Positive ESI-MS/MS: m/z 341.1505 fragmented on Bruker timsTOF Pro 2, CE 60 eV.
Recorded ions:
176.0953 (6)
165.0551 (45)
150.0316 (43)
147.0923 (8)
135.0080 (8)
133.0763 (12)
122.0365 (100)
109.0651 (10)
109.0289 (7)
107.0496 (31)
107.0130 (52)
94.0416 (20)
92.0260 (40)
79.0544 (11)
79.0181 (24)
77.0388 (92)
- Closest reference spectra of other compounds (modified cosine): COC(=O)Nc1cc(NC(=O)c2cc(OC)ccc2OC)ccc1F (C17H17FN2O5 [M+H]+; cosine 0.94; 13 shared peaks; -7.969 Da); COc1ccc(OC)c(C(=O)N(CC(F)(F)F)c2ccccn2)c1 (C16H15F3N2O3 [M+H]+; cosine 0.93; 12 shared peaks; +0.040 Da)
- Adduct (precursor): [M+H]+
- Formula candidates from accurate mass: C19H20N2O4 (+2.7 ppm), C9H18F6N6O (-4.1 ppm), C14H26F2N2OS2 (-6.6 ppm); 63 CHNOPSFCl formulas within 10 ppm
- From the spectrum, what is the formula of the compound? C19H20N2O4
- Molecular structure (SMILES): COc1ccc(OC)c(C(=O)Nc2ccc3c(c2)CCC(=O)N3C)c1
- Name: 2,5-dimethoxy-N-(1-methyl-2-oxo-1,2,3,4-tetrahydroquinolin-6-yl)benzamide
